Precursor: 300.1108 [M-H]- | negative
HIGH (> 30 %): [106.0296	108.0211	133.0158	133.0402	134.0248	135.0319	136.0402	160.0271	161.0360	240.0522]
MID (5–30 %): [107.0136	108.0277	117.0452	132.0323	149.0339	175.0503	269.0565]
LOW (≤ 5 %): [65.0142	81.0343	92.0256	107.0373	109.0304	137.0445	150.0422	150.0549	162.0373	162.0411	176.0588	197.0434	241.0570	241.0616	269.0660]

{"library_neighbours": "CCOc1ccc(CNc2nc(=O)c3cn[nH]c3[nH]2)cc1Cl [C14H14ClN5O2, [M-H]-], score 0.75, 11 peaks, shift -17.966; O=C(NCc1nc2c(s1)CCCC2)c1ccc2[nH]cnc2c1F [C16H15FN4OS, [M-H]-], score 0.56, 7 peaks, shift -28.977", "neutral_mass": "301.1175", "candidate_formulas": "C8H21Cl2N7O (-1.3 ppm), C14H15N5O3 (+1.9 ppm), C14H15F4N3 (-7.1 ppm); 32 CHNOPSFCl formulas within 10 ppm", "formula": "C14H15N5O3", "precursor_ion": "C14H14N5O3-", "fragments": "240.0522 C11H6N5O2-, 135.0319 C5H3N4O-, 133.0158 C5HN4O-, 132.0323 C5H2N5-, 107.0373 C4H3N4-", "smiles": "COc1ccc(CNc2nc(=O)c3cn[nH]c3[nH]2)cc1OC", "instrument": "Bruker timsTOF Pro 2", "collision_energy": "60 eV", "ccs": "172.1"}
